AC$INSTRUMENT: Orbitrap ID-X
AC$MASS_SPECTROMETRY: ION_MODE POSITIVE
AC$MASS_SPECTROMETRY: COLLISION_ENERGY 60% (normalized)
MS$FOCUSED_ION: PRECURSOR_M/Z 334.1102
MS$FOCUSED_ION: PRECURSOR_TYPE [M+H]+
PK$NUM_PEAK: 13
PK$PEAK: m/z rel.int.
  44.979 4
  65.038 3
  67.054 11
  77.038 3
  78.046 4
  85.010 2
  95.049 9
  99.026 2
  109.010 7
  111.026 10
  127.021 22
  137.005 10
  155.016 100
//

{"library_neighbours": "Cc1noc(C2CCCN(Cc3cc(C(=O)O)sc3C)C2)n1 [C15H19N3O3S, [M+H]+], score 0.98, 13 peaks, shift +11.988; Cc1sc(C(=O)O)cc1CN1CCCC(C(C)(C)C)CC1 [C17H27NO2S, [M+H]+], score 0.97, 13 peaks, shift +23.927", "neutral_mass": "333.1035", "formula": "C17H19NO4S", "fragments": "155.016 C7H7O2S+; 137.005 C7H5OS+; 127.021 C6H7OS+; 111.026 C6H7S+; 109.010 C6H5S+; 95.049 C6H7O+; 78.046 C6H6+; 67.054 C5H7+", "diagnostic_ions": "77.038 = phenyl", "rdbe": "9", "smiles": "Cc1sc(C(=O)O)cc1CN(C)CC1COc2ccccc2O1"}
